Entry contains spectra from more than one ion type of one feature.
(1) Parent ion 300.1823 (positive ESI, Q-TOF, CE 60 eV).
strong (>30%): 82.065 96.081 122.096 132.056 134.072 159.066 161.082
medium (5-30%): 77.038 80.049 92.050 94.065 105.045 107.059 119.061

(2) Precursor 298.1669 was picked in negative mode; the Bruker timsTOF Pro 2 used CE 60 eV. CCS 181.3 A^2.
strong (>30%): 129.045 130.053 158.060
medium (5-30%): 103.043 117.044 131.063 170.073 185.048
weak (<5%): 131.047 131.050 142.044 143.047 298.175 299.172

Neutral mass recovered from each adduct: 299.1750 from 300.1823 as [M+H]+, 299.1742 from 298.1669 as [M-H]-.
1. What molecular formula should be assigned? C16H21N5O
2. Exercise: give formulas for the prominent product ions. from the [M+H]+ precursor, 161.082 C8H9N4+; 159.066 C8H7N4+; 122.096 C8H12N+; 96.081 C6H10N+; 82.065 C5H8N+
3. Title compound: 3-(piperidin-4-yl)-N-[4-(4H-1,2,4-triazol-3-yl)phenyl]propanamide
4. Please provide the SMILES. C1CC(CCC(=O)Nc2ccc(-c3ncn[nH]3)cc2)CCN1
